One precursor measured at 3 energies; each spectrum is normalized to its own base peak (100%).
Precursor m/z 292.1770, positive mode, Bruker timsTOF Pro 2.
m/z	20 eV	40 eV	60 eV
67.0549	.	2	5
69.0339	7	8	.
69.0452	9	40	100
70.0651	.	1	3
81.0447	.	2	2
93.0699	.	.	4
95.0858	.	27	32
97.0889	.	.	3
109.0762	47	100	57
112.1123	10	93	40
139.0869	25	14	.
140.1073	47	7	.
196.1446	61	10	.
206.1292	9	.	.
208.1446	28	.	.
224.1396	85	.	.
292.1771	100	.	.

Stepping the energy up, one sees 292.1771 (C14H22N5O2+) lose its lead to 69.0452 (C3H5N2+).
{"adduct": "[M+H]+", "formula": "C14H21N5O2", "smiles": "Cc1noc(C(NC(=O)C(C)(C)n2cccn2)C(C)C)n1", "name": "2-methyl-N-[2-methyl-1-(3-methyl-1,2,4-oxadiazol-5-yl)propyl]-2-(1H-pyrazol-1-yl)propanamide"}
